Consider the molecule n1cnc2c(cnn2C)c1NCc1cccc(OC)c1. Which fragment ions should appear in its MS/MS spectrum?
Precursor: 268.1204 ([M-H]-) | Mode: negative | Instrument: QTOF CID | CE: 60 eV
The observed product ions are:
90.0103   27% / 91.0193   3% "C6H3O-" / 92.0255   10%
93.0337   6% "C6H5O-" / 106.0314   4% / 118.0304   62% "C7H4NO-"
120.0459   18% "C7H6NO-" / 131.0241   100% / 133.0529   3% "C6H5N4-"
145.0429   3% / 146.0478   94% "C6H4N5-" / 194.0467   4%
196.0624   3% / 210.0549   5% / 252.0914   5% "C13H10N5O-"
CCS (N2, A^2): 165.6
